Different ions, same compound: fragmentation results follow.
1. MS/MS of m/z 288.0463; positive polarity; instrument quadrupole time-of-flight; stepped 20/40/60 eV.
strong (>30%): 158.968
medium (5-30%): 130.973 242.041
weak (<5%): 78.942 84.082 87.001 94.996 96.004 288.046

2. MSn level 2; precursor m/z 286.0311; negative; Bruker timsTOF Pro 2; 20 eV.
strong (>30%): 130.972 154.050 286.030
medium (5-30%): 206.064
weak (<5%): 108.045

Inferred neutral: 287.0390 from 288.0463 as [M+H]+; 287.0384 from 286.0311 as [M-H]-
- Neutral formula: C12H14ClNO3S
- Fragment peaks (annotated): from the [M-H]- precursor, 206.064 C11H12NOS-; 154.050 C7H8NO3-; 130.972 C5H4ClS-
- Putative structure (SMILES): N1(C(=O)c2scc(C)c2Cl)CCCCC1C(=O)O
